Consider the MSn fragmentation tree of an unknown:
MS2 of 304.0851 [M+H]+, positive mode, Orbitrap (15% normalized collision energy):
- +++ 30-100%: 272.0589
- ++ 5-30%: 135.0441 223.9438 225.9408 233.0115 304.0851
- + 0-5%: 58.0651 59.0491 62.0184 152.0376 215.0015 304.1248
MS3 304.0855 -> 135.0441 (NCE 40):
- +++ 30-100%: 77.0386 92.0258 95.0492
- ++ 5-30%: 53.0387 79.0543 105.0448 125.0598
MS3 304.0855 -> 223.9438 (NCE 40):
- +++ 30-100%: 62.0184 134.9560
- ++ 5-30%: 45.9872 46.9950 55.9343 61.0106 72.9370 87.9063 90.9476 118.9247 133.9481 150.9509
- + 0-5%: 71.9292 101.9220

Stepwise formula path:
C12H18NO6S+ -(C4H11NO4S)-> C8H7O2+
formula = C12H17NO6S
smiles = COCCN(C)S(=O)(=O)c1ccc(C(=O)O)cc1OC
